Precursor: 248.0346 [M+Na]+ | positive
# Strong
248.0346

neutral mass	225.0460
candidate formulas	C5H12ClN5OS (+1.2 ppm), C11H4FN5 (+1.4 ppm), C10H11NO3S (-2.6 ppm), C8H5F2N5O (-3.7 ppm); 6 CHNOPSFCl formulas within 5 ppm
formula	C10H11NO3S
rdbe	6
instrument	Orbitrap ID-X
collision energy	stepped or merged NCE 20/30/60
